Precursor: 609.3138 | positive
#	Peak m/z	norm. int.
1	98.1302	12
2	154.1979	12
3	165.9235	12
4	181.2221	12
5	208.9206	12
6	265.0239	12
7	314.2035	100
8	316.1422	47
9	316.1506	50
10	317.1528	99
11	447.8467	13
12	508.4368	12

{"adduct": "[2M+Na]+", "formula": "C16H23NO4", "precursor_ion": "C32H46N2NaO8+", "fragments": "316.1506 C16H23NNaO4+", "instrument": "Bruker timsTOF Pro 2", "collision_energy": "20/40/60 eV combined", "ccs": "248.6"}
